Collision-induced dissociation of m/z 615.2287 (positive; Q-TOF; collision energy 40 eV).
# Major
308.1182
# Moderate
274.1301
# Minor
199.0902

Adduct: [2M+H]+
What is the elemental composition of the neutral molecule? C13H17N5O2S
Structure, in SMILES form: CCCN1CC(CNc2nnc(-c3ccon3)s2)CC1=O
What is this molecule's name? 4-({[5-(1,2-oxazol-3-yl)-1,3,4-thiadiazol-2-yl]amino}methyl)-1-propylpyrrolidin-2-one
